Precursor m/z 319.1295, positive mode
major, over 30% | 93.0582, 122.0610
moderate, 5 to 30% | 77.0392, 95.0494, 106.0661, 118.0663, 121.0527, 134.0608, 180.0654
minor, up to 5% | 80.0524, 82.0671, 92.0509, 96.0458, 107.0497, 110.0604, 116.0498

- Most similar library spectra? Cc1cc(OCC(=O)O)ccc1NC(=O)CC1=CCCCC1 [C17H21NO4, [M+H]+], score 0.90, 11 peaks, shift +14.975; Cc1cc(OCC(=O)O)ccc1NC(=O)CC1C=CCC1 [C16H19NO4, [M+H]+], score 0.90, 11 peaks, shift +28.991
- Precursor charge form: [M+H]+
- Molecular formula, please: C16H18N2O5
- Note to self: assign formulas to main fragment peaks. 122.0610 C7H8NO+, 121.0527 C7H7NO+, 93.0582 C6H7N+
- Count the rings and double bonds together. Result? 9
- Present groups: carboxylic acid, amide, benzene ring
- Suggested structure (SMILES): Cc1cc(OCC(=O)O)ccc1NC(=O)Cc1c(C)noc1C
- Common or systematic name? 2-{4-[2-(3,5-dimethyl-1,2-oxazol-4-yl)acetamido]-3-methylphenoxy}acetic acid
- Which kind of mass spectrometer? Bruker timsTOF Pro 2
- CE: 60 eV
- Collision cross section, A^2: 166.0
